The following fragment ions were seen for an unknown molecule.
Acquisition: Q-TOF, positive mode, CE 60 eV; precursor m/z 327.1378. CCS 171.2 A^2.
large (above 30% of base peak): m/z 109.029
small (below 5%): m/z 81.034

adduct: [M+H]+
formula: C15H22N2O4S
smiles: Cc1occc1C(=O)N1CCC(N2CCS(=O)(=O)CC2)CC1
name: 4-[1-(2-methylfuran-3-carbonyl)piperidin-4-yl]-1lambda6-thiomorpholine-1,1-dione
